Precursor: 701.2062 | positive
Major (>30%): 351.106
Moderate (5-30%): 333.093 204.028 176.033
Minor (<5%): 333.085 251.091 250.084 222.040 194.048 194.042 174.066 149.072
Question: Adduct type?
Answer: [2M+H]+
Question: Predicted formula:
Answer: C16H13F3N4O2
Question: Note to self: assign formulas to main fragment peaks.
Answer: 351.106 C16H14F3N4O2+
Question: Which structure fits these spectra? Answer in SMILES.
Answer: Cc1cc2cn[nH]c2cc1NC(=O)c1cccc(OCC(F)(F)F)n1
Question: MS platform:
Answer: Bruker timsTOF Pro 2
Question: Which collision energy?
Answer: 60 eV
Question: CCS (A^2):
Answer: 264.7
